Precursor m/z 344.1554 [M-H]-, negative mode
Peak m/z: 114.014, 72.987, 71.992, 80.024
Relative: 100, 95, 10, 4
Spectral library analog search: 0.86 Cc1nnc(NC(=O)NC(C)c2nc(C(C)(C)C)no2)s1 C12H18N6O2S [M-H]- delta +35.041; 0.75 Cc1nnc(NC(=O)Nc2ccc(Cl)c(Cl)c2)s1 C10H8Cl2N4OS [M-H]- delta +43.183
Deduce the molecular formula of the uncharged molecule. C17H23N5OS
Candidate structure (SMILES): Cc1nnc(NC(=O)NC2CCN(CCc3ccccc3)CC2)s1
Which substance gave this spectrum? 3-(5-methyl-1,3,4-thiadiazol-2-yl)-1-[1-(2-phenylethyl)piperidin-4-yl]urea
Instrument: Bruker timsTOF Pro 2
CE: 60 eV
CCS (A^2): 199.3
